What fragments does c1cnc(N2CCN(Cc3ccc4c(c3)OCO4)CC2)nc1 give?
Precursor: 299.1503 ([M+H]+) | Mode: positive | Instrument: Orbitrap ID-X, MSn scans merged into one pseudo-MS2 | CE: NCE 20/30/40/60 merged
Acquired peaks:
51.0229 = 42 C4H3+, 53.0385 = 2 C4H5+, 77.0384 = 16 C6H5+, 79.0540 = 10 C6H7+, 95.0490 = 26 C6H7O+, 105.0333 = 11 C7H5O+, 105.0445 = 4 C6H5N2+, 135.0439 = 100 C8H7O2+
